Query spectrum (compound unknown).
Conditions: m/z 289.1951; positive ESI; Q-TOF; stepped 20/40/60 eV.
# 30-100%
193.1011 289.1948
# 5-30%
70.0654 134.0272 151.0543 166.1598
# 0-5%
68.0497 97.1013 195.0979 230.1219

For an [M+H]+ ion, the uncharged species has mass 289.1951 - 1.0073 = 288.1878 Da.
Mass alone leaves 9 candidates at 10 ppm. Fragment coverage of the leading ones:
C22H24 +0.1 ppm, 61%
C12H22F2N6 +1.5 ppm, 96%
C14H28N2O2S +2.3 ppm, 96%
C19H25FO -3.9 ppm, 3%
C16H29ClO2 +7.7 ppm, 3%
The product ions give C14H28N2O2S and C12H22F2N6 the same support; formula: C14H28N2O2S (+2.3 ppm, RDBE 2).
MS2 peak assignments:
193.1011 C7H17N2O2S+, loss of C7H12
166.1598 C11H20N+, loss of C3H9NO2S
134.0272 C4H8NO2S+, loss of C10H21N
97.1013 C7H13+, loss of C7H16N2O2S
70.0654 C4H8N+, loss of C10H21NO2S; pyrrolinium (proline/pyrrolidine immonium)
In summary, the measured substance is C1CN(C(C)C(C)CC=C)CC1S(=O)(=O)NC(C)C, of composition C14H28N2O2S.
